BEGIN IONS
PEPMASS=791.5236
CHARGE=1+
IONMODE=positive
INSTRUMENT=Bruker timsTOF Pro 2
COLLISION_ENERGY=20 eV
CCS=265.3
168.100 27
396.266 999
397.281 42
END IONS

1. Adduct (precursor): [2M+H]+
2. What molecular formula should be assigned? C24H33N3O2
3. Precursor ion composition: C48H67N6O4+
4. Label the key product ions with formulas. 396.266 C24H34N3O2+
5. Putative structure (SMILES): CCc1cccc2c(C3CCN(C(=O)CC(C)N4CCCCC4=O)CC3)c[nH]c12
